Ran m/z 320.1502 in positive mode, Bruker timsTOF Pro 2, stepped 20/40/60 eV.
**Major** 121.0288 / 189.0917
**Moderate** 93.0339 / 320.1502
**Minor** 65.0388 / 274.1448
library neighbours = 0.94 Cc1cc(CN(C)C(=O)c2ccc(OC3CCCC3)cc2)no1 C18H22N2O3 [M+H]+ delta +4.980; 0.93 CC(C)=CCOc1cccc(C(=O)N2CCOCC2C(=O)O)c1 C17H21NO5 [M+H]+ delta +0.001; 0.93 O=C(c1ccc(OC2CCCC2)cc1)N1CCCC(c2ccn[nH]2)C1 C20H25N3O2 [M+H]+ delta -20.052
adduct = [M+H]+
formula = C17H21NO5
precursor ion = C17H22NO5+
smiles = C1CCC(Oc2ccc(C(=O)N3CCOC(C(=O)O)C3)cc2)C1
